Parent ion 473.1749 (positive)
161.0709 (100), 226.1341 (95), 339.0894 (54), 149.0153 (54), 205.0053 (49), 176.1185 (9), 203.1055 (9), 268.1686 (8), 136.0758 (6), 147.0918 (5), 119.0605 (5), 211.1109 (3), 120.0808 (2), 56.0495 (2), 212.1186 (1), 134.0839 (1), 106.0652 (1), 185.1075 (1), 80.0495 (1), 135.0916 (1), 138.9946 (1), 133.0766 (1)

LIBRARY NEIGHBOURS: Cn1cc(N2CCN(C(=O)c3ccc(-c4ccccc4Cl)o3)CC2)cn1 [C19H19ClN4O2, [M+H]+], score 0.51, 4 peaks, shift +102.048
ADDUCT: [M+H]+
CANDIDATE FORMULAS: C15H32Cl2F2N4O6 (+2.0 ppm), C27H25ClN4O2 (+2.2 ppm), C13H27F2N10O3PS (-3.8 ppm); 157 CHNOPSFCl formulas within 5 ppm
FORMULA: C27H25ClN4O2
FRAGMENTS: 339.0894 C19H16ClN2O2+; 226.1341 C14H16N3+; 205.0053 C11H6ClO2+; 176.1185 C10H14N3+; 149.0153 C9H6Cl+; 147.0918 C9H11N2+; 119.0605 C7H7N2+
SMILES: c1cc(N2CCNCC2)ccc1N(Cc1ccccn1)C(=O)c1ccc(-c2ccc(Cl)cc2)o1
NAME: MK2-IN-1
INSTRUMENT: Orbitrap ID-X
COLLISION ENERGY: 60% (normalized)
